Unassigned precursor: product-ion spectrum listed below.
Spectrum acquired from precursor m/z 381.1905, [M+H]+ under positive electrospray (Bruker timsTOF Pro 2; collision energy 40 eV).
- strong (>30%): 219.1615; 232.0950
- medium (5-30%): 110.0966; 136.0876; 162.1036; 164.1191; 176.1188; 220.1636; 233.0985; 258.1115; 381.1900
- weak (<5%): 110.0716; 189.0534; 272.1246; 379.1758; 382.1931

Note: [M+H]+ assumed; M = 381.1905 - 1.0073 = 380.1832 Da.
Neutral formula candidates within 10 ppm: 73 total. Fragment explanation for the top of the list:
C14H21FN10O2 -0.2 ppm, 99%
C19H23F3N4O +2.2 ppm, 97%
C17H20N10O +2.8 ppm, 99%
C21H24N4O3 -4.3 ppm, 99%
Fragment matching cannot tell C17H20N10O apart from C19H23F3N4O; the correct formula is C19H23F3N4O (+2.2 ppm, RDBE 9).
Breaking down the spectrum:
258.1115 C13H15F3NO+, loss of C6H9N3
232.0950 C11H13F3NO+, loss of C8H11N3
189.0534 C9H8F3O+, loss of C10H16N4
110.0966 C7H12N+, loss of C12H12F3N3O
Cleavage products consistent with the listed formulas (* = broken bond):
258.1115 *CCCN(C*)CCOc1ccc(C(F)(F)F)cc1
189.0534 *CCOc1ccc(C(F)(F)F)cc1
110.0966 *CCN1CCCC(*)C1
So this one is 3-{5H,6H,7H-pyrrolo[2,1-c][1,2,4]triazol-3-yl}-1-{2-[4-(trifluoromethyl)phenoxy]ethyl}piperidine, C19H23F3N4O, with SMILES FC(F)(F)c1ccc(OCCN2CCCC(c3nnc4n3CCC4)C2)cc1.
